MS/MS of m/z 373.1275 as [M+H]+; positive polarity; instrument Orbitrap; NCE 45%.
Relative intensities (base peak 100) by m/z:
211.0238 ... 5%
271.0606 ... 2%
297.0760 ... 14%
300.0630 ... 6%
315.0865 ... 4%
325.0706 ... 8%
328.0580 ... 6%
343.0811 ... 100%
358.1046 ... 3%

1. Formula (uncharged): C20H20O7
2. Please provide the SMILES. COc1ccc(-c2cc(=O)c3c(OC)c(OC)c(OC)c(OC)c3o2)cc1
3. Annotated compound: Tangeretin
4. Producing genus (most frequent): Citrus
